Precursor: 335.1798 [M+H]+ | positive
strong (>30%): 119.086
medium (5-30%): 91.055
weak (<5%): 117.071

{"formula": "C18H26N2O2S", "diagnostic_ions": "91.055 = benzyl/tropylium", "name": "N-(1-acetylpiperidin-4-yl)-2-{[(3,5-dimethylphenyl)methyl]sulfanyl}acetamide", "smiles": "c1c(C)cc(C)cc1CSCC(=O)NC1CCN(C(C)=O)CC1", "instrument": "Bruker timsTOF Pro 2", "collision_energy": "40 eV", "ccs": "177.0"}
